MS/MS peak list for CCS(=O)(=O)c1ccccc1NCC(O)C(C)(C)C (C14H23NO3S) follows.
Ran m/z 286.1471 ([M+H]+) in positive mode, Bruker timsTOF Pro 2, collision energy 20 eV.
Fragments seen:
MAJOR: 198.0592
MODERATE: 286.1476 268.1370 212.0746
MINOR: 186.0591
Ion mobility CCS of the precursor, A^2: 166.0
